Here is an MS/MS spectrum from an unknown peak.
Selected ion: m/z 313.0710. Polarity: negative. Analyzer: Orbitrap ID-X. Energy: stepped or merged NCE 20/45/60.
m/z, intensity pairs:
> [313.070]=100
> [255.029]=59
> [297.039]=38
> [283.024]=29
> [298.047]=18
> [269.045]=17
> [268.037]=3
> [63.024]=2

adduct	[M-H]-
formula	C17H14O6
np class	Shikimates and Phenylpropanoids; Flavonoids; Flavones
smiles	c12c(O)cc(O)cc1oc(-c1ccc(OC)c(OC)c1)cc2=O
name	4'-METHYLCHRYSOERIOL
